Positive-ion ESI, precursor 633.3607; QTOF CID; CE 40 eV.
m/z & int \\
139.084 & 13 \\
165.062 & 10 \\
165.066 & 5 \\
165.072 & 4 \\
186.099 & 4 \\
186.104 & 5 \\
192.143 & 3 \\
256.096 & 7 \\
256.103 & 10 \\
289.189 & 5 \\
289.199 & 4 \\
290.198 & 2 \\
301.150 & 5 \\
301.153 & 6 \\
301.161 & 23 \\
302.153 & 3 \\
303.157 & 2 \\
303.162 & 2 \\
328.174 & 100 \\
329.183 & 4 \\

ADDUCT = [2M+Na]+
FORMULA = C15H23N5O2
FRAGMENTS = 328.174 C15H23N5NaO2+, 186.104 C11H12N3+, 139.084 C5H12N2NaO+
SMILES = CCNC(=O)C(C)NC(=O)Nc1cc(C#N)cn1C(C)(C)C
